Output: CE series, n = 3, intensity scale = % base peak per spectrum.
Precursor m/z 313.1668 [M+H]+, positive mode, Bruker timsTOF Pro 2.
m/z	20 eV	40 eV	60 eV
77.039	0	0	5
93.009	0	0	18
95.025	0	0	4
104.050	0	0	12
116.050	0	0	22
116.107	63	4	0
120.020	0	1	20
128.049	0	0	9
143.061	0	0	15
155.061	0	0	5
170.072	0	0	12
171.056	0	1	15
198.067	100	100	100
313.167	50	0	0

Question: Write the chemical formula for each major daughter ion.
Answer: 198.067 C11H8N3O+, 170.072 C10H8N3+, 120.020 C5H2N3O+, 116.107 C6H14NO+, 104.050 C7H6N+
Question: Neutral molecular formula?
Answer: C17H20N4O2
Question: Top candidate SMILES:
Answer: CC1CCN(C(=O)Nc2cnc(-c3ccccc3)nc2)C1CO
